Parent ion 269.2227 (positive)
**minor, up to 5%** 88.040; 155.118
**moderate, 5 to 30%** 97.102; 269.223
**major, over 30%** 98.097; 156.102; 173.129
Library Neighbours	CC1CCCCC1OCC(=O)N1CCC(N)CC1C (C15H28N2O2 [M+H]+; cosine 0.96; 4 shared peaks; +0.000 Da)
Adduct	[M+H]+
Formula	C15H28N2O2
Fragments	173.129 C8H17N2O2+, 156.102 C8H14NO2+, 98.097 C6H12N+, 97.102 C7H13+
Groups	amide; primary amine; piperidine
Name	1-(4-amino-2-methylpiperidin-1-yl)-2-[(3-methylcyclohexyl)oxy]ethan-1-one
Smiles	CC1CCCC(OCC(=O)N2CCC(N)CC2C)C1
Instrument	Bruker timsTOF Pro 2
Collision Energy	20/40/60 eV combined
Ccs	170.9
